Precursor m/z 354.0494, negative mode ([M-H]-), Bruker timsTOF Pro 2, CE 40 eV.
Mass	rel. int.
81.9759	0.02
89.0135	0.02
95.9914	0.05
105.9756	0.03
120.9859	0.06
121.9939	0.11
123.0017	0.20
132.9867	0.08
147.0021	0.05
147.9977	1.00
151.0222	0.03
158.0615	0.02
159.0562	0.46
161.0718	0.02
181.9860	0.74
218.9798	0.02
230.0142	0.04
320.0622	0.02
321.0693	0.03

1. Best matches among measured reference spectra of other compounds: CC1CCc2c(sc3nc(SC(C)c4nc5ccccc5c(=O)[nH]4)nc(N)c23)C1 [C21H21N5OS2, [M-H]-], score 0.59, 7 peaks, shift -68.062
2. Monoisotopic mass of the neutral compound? 355.0562
3. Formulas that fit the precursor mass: C16H13N5OS2 (+1.5 ppm), C9H18N5O4PS2 (+8.2 ppm), C14H12F2N3O4P (+9.4 ppm); 122 CHNOPSFCl formulas within 10 ppm
4. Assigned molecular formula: C16H13N5OS2
5. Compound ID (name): 2-({[5-(3-methylphenyl)-1,2,4-oxadiazol-3-yl]methyl}sulfanyl)thieno[2,3-d]pyrimidin-4-amine
6. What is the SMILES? Cc1cccc(-c2nc(CSc3nc(N)c4ccsc4n3)no2)c1
